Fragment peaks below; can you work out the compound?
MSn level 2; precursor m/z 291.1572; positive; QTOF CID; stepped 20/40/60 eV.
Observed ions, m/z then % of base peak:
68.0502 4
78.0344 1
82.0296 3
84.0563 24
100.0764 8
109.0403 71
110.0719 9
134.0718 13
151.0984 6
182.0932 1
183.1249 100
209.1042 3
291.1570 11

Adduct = [M+H]+
Precursor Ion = C13H19N6O2+
Fragments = 183.1249 C8H15N4O+, 134.0718 C7H8N3+, 110.0719 C5H8N3+, 109.0403 C5H5N2O+, 84.0563 C3H6N3+
Formula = C13H18N6O2
Smiles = COC1CC(c2nc(C)n[nH]2)N(C(=O)c2cn[nH]c2C)C1
